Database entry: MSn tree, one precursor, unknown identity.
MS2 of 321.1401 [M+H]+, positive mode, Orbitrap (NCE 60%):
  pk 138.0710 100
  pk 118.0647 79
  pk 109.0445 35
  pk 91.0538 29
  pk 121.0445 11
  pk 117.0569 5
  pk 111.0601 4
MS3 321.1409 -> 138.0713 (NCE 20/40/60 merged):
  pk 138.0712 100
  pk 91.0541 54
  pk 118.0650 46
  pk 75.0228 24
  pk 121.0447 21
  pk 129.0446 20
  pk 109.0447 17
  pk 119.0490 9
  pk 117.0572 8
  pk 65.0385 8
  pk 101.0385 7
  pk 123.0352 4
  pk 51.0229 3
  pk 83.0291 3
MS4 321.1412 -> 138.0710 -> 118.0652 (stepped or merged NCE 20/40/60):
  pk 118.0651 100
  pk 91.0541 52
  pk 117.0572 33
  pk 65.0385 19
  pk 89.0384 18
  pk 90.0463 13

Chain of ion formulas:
C17H19F2N2O2+ -(C9H10FNO2)-> C8H9FN+ -(FH)-> C8H8N+
formula: C17H18F2N2O2
smiles: COC(CNC(=O)NCc1ccc(F)cc1)c1cccc(F)c1
